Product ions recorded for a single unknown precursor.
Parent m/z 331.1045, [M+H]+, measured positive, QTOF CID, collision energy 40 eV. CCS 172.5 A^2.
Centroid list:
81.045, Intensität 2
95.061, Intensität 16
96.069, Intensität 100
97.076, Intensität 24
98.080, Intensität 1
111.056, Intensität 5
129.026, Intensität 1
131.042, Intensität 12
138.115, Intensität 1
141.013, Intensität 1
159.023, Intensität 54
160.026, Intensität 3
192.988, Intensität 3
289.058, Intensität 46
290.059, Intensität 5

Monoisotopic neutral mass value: 330.0962. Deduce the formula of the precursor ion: C13H17F2N4O2S+. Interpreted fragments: 289.058 C10H11F2N4O2S+, 131.042 C5H5F2N2+, 97.076 C5H9N2+, 96.069 C5H8N2+. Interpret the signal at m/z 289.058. C10H11F2N4O2S+. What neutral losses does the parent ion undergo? C3H6 (propene) to 289.058. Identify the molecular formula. C13H16F2N4O2S. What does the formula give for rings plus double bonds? 7. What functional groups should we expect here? sulfonamide, pyridine, pyrazole, aryl fluoride. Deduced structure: c1(F)cc(NS(=O)(=O)c2c(C)nn(C(C)C)c2C)cc(F)n1.
